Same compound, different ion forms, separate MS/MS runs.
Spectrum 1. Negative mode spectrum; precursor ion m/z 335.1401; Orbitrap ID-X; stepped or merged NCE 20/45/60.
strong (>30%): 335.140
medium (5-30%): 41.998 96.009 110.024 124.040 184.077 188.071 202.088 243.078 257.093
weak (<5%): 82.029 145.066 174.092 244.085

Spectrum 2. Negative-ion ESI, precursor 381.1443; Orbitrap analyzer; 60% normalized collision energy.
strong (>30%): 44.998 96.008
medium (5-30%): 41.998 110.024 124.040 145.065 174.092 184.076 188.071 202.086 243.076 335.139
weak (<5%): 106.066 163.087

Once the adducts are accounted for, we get 336.1474 from 335.1401 as [M-H]-; 336.1461 from 381.1443 as [M+HCOO]-.
Question: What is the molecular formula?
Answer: C20H20N2O3
Question: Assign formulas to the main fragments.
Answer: from the [M+HCOO]- precursor, 243.076 C13H11N2O3-; 188.071 C11H10NO2-; 110.024 C5H4NO2-; 96.008 C4H2NO2-; 41.998 CNO-
Question: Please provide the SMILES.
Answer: Cc1cccc(NC(=O)CN2C(=O)C3C4C=CC(C5CC45)C3C2=O)c1
